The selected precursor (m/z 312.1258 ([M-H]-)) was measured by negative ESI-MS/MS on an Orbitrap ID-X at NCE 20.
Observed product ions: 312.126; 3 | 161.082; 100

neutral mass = 313.1339
candidate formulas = C19H15N5 (+1.1 ppm), C16H24FNS2 (-1.1 ppm), C11H16F5N5 (+1.6 ppm), C16H16FN5O (-2.6 ppm), C11H19N7O2S (+3.1 ppm); 18 CHNOPSFCl formulas within 5 ppm
formula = C16H16FN5O
groups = urea; benzene ring; pyridine; aryl fluoride
smiles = CCc1nc2c(NC(=O)NCc3ccc(F)cc3)cccn2n1
name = 3-{2-ETHYL-[1,2,4]TRIAZOLO[1,5-A]PYRIDIN-8-YL}-1-[(4-FLUOROPHENYL)METHYL]UREA
